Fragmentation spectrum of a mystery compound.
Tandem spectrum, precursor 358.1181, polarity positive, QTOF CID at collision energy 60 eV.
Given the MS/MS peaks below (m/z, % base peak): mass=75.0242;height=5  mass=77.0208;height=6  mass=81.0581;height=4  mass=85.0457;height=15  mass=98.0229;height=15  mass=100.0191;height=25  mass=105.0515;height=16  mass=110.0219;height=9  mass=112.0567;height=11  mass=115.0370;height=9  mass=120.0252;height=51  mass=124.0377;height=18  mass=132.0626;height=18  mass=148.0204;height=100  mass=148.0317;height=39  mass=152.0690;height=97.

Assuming [M+H]+, subtracting the adduct gives 358.1181 - 1.0073 = 357.1108 Da for the neutral.
91 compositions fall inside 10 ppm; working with C16H15F4N3O2 (+2.2 ppm; RDBE 9).
Observed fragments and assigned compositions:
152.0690 C6H9F3N+, loss of C10H7FN2O2
132.0626 C6H8F2N+, loss of C10H8F2N2O2
124.0377 C4H5F3N+, loss of C12H11FN2O2
120.0252 C4H4F2NO+, loss of C12H12F2N2O
100.0191 C4H3FNO+, loss of C12H13F3N2O
Putative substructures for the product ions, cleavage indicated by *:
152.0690 *C1CCC(C(F)(F)F)N(*)C1
Confirmed: CC(=O)N1CC(NC(=O)c2ccc(F)c(C#N)c2)CCC1C(F)(F)F (C16H15F4N3O2).
